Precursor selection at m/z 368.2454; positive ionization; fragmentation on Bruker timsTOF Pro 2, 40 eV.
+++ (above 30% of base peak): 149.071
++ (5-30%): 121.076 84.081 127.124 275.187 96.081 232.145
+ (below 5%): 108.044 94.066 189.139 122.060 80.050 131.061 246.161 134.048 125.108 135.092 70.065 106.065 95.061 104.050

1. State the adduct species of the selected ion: [M+H]+
2. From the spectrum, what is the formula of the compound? C21H29N5O
3. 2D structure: CN(C(=O)C1CC1c1cnn(C)c1)C1CCN(CCc2ccncc2)CC1
